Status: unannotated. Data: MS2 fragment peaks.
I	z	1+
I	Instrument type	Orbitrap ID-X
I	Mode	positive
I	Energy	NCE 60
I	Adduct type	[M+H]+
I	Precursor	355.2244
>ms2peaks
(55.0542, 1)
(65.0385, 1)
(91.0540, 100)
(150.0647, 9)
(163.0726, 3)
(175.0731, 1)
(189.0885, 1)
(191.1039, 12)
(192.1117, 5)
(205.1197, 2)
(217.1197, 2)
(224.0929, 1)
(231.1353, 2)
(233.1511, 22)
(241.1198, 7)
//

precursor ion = C19H27N6O+
fragments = 241.1198 C12H13N6+; 233.1511 C11H17N6+; 192.1117 C8H12N6+; 191.1039 C8H11N6+; 91.0540 C7H7+
formula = C19H26N6O
rdbe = 10
smiles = n1cn(C(C)C)c2nc(NC(CC)CO)nc(NCc3ccccc3)c12
name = roscovitine
reported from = Ophioparma ventosa
